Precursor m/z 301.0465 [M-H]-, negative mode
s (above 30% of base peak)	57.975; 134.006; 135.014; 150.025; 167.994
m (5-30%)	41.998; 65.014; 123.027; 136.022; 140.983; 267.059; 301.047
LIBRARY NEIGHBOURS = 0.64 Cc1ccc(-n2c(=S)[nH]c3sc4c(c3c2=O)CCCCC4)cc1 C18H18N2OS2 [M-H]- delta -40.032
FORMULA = C15H14N2OS2
FRAGMENTS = 41.998 CNO-
SMILES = Cc1sc2[nH]c(=S)n(Cc3ccccc3)c(=O)c2c1C
INSTRUMENT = Orbitrap ID-X
COLLISION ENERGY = NCE 60
